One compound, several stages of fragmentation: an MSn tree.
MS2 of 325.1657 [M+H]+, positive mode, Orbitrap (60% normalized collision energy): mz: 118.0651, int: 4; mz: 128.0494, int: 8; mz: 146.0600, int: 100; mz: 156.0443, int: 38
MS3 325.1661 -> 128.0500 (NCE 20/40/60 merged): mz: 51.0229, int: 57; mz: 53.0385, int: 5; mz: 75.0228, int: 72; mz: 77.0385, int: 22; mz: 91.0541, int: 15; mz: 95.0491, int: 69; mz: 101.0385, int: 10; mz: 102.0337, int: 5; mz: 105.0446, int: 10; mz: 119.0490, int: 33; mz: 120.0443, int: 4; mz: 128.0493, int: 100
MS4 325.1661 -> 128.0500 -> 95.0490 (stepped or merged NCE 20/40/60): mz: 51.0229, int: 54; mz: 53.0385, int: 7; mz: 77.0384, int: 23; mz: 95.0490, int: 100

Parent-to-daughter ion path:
C18H21N4O2+ -(C9H15N3O2)-> C9H6N+
Assigned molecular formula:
C18H20N4O2
What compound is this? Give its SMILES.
O=C(c1cncc2ccccc12)N1CCC(N2CCNC2=O)CC1
